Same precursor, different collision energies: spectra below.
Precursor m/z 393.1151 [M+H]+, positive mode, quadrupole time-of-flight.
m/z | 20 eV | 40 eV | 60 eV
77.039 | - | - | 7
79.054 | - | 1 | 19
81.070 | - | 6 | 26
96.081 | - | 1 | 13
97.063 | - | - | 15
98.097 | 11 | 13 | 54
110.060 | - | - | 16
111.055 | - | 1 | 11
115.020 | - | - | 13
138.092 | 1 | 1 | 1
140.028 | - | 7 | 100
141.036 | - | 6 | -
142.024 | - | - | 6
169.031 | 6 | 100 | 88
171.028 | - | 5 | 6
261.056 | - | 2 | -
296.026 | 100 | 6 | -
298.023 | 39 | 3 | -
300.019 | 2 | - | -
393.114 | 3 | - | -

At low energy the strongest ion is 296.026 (C12H11ClN3O2S+), but at high energy 140.028 (C5H6N3S+) outgrows it.
- Fragment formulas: 296.026 C12H11ClN3O2S+, 140.028 C5H6N3S+, 110.060 C6H8NO+, 98.097 C6H12N+, 96.081 C6H10N+, 81.070 C6H9+, 79.054 C6H7+
- Composition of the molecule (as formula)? C18H21ClN4O2S
- What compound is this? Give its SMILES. CN(C(=O)CSc1nnc(COc2ccccc2Cl)n1C)C1=CCCC1
